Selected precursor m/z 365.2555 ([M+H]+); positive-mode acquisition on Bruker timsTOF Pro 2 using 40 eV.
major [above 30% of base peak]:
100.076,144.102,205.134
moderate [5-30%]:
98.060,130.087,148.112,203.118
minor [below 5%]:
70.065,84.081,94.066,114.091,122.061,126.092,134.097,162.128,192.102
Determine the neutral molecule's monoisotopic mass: 364.2474. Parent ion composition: C19H33N4O3+. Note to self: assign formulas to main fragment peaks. 205.134 C12H17N2O+, 144.102 C7H14NO2+, 100.076 C5H10NO+. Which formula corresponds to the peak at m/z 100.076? C5H10NO+. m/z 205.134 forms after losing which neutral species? C7H16N2O2. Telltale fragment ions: 100.076 = methylene-morpholinium; 84.081 = tetrahydropyridinium (piperidine type). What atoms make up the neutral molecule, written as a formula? C19H32N4O3. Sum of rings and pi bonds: 6. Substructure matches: amide, alcohol, tertiary amine, piperidine, morpholine. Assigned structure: CNC(=O)c1ccc(C2CCCCN2CC(O)CN2CCOCC2)n1C. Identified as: 5-{1-[2-hydroxy-3-(morpholin-4-yl)propyl]piperidin-2-yl}-N,1-dimethyl-1H-pyrrole-2-carboxamide.
